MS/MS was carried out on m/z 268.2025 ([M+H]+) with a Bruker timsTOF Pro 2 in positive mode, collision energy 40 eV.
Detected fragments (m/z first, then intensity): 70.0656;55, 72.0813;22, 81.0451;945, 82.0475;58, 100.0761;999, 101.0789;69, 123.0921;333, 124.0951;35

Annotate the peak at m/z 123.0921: C7H11N2+
Formula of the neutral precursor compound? C14H25N3O2
Hydrogen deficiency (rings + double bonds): 4
Best-matching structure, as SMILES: COCCC1COCCN1Cc1nccn1C(C)C
Structure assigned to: 3-(2-methoxyethyl)-4-{[1-(propan-2-yl)-1H-imidazol-2-yl]methyl}morpholine
